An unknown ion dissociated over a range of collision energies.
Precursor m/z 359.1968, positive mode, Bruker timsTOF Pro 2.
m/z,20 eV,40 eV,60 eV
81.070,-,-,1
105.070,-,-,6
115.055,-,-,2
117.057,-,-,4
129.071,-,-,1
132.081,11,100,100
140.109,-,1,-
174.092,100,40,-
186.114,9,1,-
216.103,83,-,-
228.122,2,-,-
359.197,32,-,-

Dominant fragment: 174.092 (C11H12NO+) at low energy, 132.081 (C9H10N+) at high energy.
Adduct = [M+H]+
Fragments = 216.103 C13H14NO2+, 174.092 C11H12NO+, 132.081 C9H10N+
Formula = C20H26N2O4
Smiles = CC(=O)N1CCc2ccccc2C1CC(=O)N1CC(C(=O)O)CC1(C)C
